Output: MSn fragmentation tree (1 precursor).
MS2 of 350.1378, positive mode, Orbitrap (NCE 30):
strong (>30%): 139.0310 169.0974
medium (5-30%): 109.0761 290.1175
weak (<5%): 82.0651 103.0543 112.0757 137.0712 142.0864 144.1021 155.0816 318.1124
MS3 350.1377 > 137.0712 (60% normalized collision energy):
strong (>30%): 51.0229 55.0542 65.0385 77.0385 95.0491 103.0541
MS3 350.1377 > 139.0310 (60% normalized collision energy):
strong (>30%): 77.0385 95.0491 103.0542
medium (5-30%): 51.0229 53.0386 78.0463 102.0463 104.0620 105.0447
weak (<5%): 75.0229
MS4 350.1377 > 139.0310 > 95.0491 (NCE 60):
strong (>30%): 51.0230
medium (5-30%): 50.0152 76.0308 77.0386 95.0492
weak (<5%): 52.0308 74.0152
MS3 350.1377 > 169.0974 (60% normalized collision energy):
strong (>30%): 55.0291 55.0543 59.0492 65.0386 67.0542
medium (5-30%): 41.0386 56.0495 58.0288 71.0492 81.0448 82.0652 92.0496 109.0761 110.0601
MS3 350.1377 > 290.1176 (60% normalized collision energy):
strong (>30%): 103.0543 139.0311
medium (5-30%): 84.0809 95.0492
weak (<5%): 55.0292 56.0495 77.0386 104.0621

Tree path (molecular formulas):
C16H21ClN5O2+ -(C8H13N5O2)-> C8H8Cl+
C16H21ClN5O2+ -(C2H4O2)-> C14H17ClN5+
1. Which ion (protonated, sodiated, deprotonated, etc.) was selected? [M+H]+
2. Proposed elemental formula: C16H20ClN5O2
3. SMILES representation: O(C)C(=O)C1CCN(c2nnnn2CCc2ccc(Cl)cc2)CC1
